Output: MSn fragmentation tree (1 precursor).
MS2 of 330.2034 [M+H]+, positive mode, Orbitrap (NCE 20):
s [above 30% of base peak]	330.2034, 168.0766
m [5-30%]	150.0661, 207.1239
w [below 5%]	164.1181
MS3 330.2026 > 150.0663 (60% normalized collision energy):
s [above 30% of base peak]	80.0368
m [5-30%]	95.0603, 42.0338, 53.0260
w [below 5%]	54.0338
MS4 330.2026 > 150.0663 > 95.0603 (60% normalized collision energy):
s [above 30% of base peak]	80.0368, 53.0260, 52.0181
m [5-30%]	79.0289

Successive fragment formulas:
C16H24N7O+ -(C9H16N4)-> C7H8N3O+ -(C2HNO)-> C5H7N2+
{"formula": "C16H23N7O", "smiles": "CCn1cnnc1C1CCCN(C(=O)c2cnc(N(C)C)cn2)C1"}
